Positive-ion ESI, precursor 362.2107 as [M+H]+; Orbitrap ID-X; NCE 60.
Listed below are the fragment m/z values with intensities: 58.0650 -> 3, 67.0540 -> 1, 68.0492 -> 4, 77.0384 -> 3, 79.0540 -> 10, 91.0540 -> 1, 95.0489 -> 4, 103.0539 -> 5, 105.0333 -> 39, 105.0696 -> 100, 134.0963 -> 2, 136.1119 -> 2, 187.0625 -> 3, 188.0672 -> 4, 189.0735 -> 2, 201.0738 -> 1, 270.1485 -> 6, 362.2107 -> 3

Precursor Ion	C24H28NO2+
Fragments	105.0696 C8H9+; 105.0333 C7H5O+; 79.0540 C6H7+
Formula	C24H27NO2
Rdbe	12
Smiles	O=C(OC1C2CCC1C1CN(CCc3ccccc3)CC12)c1ccccc1
